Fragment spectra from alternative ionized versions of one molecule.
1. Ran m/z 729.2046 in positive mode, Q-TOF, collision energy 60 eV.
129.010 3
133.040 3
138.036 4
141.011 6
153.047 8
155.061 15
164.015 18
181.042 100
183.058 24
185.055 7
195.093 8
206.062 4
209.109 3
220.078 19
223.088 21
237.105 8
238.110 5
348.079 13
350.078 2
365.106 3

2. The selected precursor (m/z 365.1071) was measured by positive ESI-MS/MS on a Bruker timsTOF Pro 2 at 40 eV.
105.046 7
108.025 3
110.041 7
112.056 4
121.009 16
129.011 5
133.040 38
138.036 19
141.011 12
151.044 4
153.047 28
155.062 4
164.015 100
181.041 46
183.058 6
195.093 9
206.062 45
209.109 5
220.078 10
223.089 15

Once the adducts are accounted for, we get 364.0987 from 729.2046 as [2M+H]+; 364.0998 from 365.1071 as [M+H]+.
{"formula": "C18H18ClFN2O3", "fragments": "from the [M+H]+ precursor, 206.062 C11H9FNO2+; 181.041 C10H10ClO+; 164.015 C8H3FNO2+; 153.047 C9H10Cl+; 138.036 C7H5FNO+", "smiles": "CC(C)C(Oc1ccc(Cl)cc1)C(=O)Nc1ccc(F)c(C(N)=O)c1"}
